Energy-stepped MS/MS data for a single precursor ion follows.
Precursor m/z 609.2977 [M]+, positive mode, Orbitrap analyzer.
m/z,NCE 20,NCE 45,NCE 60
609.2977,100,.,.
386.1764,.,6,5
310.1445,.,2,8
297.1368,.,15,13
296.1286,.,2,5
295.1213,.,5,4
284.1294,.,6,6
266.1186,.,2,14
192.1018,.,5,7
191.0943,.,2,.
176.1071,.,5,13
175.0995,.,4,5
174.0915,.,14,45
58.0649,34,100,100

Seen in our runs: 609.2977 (C37H41N2O6+) tops the low-energy scan, 58.0649 (C3H8N+) tops the high-energy scan.
{"fragments": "58.0649 C3H8N+", "formula": "C37H41N2O6+", "class": "Organic oxygen compounds > Organooxygen compounds > Ethers", "smiles": "COc1cc2c3cc1Oc1cc(ccc1O)CC1c4c(cc(OC)c(O)c4Oc4ccc(cc4)CC3N(C)CC2)CC[N+]1(C)C", "name": "tubocurarine chloride"}
